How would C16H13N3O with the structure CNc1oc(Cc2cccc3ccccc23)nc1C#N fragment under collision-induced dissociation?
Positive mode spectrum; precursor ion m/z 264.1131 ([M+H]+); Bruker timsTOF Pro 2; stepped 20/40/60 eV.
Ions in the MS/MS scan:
S [> 30 %]: 136.051 | M [5–30 %]: 141.071 / 115.055 / 264.114
